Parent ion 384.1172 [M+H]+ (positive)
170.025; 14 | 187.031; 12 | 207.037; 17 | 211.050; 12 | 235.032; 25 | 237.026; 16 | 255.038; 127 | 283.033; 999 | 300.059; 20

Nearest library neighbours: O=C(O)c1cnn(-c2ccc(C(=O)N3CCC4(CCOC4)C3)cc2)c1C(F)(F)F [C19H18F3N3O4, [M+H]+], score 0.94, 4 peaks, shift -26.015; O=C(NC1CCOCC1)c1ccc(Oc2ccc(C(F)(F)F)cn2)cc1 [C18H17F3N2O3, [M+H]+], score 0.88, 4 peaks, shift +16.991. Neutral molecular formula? C17H16F3N3O4. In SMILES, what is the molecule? O1CCC(NC(=O)c2ccc(-n3ncc(C(=O)O)c3C(F)(F)F)cc2)CC1. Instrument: Bruker timsTOF Pro 2. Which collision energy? 40 eV. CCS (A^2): 191.9.
